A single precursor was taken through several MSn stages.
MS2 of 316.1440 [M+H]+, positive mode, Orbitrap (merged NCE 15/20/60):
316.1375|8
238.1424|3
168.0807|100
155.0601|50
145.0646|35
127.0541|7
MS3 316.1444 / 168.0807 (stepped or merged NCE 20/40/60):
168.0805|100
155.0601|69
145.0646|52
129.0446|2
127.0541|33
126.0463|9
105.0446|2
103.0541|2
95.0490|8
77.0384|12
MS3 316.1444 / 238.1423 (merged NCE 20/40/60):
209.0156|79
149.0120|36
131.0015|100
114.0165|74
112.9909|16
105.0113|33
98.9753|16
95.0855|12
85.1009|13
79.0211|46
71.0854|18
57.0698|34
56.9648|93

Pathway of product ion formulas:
C20H18N3O+, minus C8H8N2O gives C12H10N+
formula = C20H17N3O
smiles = CC(=Nn1c(C)cc(C)c(C#N)c1=O)c1ccc2ccccc2c1
name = 4,6-dimethyl-1-{[(1E)-1-(2-naphthyl)ethylidene]amino}-2-oxo-1,2-dihydropyridine-3-carbonitrile
